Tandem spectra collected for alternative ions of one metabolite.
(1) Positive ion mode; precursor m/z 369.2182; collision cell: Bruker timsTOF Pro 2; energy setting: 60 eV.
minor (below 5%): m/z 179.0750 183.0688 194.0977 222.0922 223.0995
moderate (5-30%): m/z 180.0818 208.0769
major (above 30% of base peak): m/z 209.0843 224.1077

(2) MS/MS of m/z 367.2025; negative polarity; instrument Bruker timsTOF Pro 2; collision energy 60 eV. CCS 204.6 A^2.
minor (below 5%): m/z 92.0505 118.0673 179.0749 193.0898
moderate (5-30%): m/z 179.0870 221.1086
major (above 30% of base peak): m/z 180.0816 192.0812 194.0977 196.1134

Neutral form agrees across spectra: 368.2109 from 369.2182 as [M+H]+; 368.2098 from 367.2025 as [M-H]-.
Empirical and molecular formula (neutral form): C22H28N2O3. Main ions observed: from the [M-H]- precursor, 196.1134 C14H14N-; 194.0977 C14H12N-; 192.0812 C14H10N-; 180.0816 C13H10N-; 179.0870 C14H11-. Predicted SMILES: c1(C(=O)NCC2(CCO)CCOC2)ccccc1Nc1cccc(C)c1C.
